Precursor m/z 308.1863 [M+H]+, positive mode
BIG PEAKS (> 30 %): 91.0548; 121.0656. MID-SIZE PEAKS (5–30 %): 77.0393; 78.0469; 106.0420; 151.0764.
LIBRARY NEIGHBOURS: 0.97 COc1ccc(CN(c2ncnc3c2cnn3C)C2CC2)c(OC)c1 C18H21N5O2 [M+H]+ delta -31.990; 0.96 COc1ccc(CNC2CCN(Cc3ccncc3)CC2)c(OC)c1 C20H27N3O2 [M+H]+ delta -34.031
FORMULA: C17H25NO4
FRAGMENTS: 151.0764 C9H11O2+; 121.0656 C8H9O+; 106.0420 C7H6O+; 91.0548 C7H7+; 78.0469 C6H6+; 77.0393 C6H5+
DIAGNOSTIC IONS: 121.0656 = methoxybenzyl; 91.0548 = benzyl/tropylium; 77.0393 = phenyl
RDBE: 6
SMILES: COc1ccc(CN(C)C(=O)C2CCCOC2C)c(OC)c1
NAME: N-[(2,4-dimethoxyphenyl)methyl]-N,2-dimethyloxane-3-carboxamide
INSTRUMENT: Bruker timsTOF Pro 2
COLLISION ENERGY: 60 eV
CCS: 170.7
